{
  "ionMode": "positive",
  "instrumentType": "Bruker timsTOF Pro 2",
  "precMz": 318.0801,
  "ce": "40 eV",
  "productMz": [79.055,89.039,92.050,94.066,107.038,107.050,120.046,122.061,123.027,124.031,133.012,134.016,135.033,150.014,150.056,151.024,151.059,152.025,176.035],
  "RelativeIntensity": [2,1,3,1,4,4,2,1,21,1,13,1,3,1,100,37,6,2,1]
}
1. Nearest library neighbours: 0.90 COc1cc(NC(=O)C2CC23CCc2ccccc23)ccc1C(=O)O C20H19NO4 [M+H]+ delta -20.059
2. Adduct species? [M+H]+
3. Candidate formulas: C16H15NO4S (+2.0 ppm), C17H16FNS2 (+6.3 ppm), C10H20ClNO6S (+8.9 ppm); 57 CHNOPSFCl formulas within 10 ppm
4. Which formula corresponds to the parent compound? C16H15NO4S
5. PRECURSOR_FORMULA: C16H16NO4S+
6. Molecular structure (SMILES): COc1cc(NC(=O)C2CC2c2ccsc2)ccc1C(=O)O
